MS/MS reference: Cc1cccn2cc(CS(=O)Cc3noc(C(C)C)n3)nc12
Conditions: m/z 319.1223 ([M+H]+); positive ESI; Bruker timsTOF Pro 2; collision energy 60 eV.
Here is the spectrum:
92.050	6
93.058	12
104.050	2
118.064	6
119.061	13	C7H7N2+
131.061	12	C8H7N2+
145.076	68	C9H9N2+
146.084	100	C9H10N2+
CCS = 175.5
